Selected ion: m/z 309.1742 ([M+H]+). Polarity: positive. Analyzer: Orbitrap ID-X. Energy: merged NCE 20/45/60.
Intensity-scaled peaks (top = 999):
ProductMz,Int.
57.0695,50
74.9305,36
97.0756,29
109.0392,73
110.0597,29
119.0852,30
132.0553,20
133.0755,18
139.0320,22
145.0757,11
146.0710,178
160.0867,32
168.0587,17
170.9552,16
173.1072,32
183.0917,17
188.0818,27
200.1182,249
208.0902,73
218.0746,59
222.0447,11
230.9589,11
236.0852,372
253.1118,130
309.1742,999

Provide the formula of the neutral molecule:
C15H24N4OS
Report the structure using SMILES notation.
CSc1nc(C)cc(N2CCC(C(=O)NC(C)(C)C)C2)n1
Known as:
N-tert-butyl-1-[6-methyl-2-(methylsulfanyl)pyrimidin-4-yl]pyrrolidine-3-carboxamide
